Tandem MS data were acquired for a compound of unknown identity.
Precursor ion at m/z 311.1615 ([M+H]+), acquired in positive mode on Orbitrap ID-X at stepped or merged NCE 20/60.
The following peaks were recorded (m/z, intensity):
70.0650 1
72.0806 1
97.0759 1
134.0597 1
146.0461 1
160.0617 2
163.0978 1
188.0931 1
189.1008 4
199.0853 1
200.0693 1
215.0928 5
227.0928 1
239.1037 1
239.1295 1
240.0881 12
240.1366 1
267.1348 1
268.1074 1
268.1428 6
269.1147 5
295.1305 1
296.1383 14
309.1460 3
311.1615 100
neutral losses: CH3 (a methyl radical) to 296.1383; C4H9N (pyrrolidine) to 240.0881
formula: C16H18N6O
name: N-(4-methoxyphenyl)-6-(pyrrolidin-1-yl)-1H-pyrazolo[3,4-d]pyrimidin-4-amine
smiles: COc1ccc(Nc2nc(N3CCCC3)nc3[nH]ncc23)cc1
